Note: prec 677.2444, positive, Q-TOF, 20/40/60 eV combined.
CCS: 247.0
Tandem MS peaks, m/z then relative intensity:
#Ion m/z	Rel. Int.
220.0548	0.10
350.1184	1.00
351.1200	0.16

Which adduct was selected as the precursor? [2M+Na]+. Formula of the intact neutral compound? C16H19F2NO4. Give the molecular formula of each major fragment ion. 220.0548 C10H9F2NNaO+. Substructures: carboxylic acid; amide; benzene ring; aryl fluoride. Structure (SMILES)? c1ccc(CN(CCC(=O)O)C(=O)C2CCCOC2)c(F)c1F.
